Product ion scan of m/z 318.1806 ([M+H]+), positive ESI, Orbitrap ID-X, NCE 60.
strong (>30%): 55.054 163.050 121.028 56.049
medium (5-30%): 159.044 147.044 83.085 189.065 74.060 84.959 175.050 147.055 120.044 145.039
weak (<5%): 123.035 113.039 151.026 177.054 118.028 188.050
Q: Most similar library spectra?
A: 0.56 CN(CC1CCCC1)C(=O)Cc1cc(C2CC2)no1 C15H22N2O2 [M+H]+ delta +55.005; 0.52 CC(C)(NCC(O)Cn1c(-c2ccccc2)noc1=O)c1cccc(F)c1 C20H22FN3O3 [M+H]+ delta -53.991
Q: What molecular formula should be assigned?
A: C17H23N3O3
Q: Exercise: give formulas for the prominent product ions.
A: 163.050 C8H7N2O2+; 56.049 C3H6N+; 55.054 C4H7+
Q: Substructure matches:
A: alcohol, secondary amine, benzene ring
Q: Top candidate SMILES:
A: OC(CNC1CCCCC1)COc1ccc(-c2nnco2)cc1
Q: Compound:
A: 1-(cyclohexylamino)-3-[4-(1,3,4-oxadiazol-2-yl)phenoxy]propan-2-ol
